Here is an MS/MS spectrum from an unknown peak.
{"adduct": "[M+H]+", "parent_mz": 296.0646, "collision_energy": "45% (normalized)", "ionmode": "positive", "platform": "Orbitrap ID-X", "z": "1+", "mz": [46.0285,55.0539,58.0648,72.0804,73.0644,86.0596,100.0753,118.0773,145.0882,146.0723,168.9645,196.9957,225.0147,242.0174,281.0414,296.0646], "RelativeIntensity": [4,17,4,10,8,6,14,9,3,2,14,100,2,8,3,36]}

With [M+H]+ as the ion type, we get M = 296.0646 - 1.0073 = 295.0573.
The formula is C14H18BrNO (+0.5 ppm, RDBE 6).
Annotated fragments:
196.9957 C9H10Br+, loss of C5H9NO
118.0773 C9H10+, loss of C5H9BrNO
100.0753 C5H10NO+, loss of C9H9Br
72.0804 C4H10N+, loss of C10H9BrO
55.0539 C4H7+, loss of C10H12BrNO
Note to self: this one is CC1(C)COC(C(C)(C)c2ccc(Br)cc2)=N1, C14H18BrNO.
